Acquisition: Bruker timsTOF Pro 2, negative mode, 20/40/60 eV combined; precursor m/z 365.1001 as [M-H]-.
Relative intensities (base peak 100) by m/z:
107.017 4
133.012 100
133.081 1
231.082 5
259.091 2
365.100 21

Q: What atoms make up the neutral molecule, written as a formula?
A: C17H22N2O3S2
Q: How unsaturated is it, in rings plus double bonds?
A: 8
Q: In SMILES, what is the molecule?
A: CCCS(=O)(=O)N1CCC(NC(=O)c2cc3ccccc3s2)CC1
Q: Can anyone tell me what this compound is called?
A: N-[1-(propane-1-sulfonyl)piperidin-4-yl]-1-benzothiophene-2-carboxamide
